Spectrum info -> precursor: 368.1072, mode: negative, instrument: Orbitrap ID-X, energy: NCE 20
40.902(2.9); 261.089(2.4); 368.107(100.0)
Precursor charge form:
[M-H]-
Predicted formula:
C19H19N3O3S
Elucidated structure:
CCCOc1ccc(S(=O)(=O)Nc2cccc(-c3cccnc3)n2)cc1
